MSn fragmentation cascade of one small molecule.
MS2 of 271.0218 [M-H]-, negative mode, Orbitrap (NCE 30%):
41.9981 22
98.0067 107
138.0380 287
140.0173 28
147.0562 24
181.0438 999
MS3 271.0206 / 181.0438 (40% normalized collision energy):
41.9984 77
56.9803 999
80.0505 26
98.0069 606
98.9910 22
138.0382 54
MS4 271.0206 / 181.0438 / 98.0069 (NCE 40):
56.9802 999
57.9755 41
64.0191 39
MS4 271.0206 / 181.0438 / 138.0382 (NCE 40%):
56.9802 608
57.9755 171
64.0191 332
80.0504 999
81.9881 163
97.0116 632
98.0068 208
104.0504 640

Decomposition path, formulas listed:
C10H11N2O3S2-, minus C2H2O2S gives C8H9N2OS-, minus C4H5NO gives C4H4NS-
C10H11N2O3S2-, minus C2H2O2S gives C8H9N2OS-, minus CHNO gives C7H8NS-
Predicted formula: C10H12N2O3S2
Structure, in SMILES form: Cc1nc(C(=O)NC2(C(=O)O)CCSC2)cs1
